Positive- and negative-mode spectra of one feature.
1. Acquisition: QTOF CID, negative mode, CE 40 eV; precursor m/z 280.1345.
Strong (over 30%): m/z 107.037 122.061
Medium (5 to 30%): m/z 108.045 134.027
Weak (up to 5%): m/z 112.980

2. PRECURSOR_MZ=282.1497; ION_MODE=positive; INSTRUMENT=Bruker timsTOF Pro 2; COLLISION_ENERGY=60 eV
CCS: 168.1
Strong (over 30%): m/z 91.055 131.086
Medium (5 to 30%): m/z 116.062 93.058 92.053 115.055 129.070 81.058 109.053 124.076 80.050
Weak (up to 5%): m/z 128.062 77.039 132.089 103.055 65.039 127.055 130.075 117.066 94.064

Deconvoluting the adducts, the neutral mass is 281.1418 from 280.1345 as [M-H]-; 281.1424 from 282.1497 as [M+H]+.
{"formula": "C18H19NO2", "fragments": "from the [M-H]- precursor, 122.061 C7H8NO-; 108.045 C6H6NO-; 107.037 C6H5NO-", "smiles": "COc1cccc(NC(=O)C2CCCc3ccccc32)c1"}
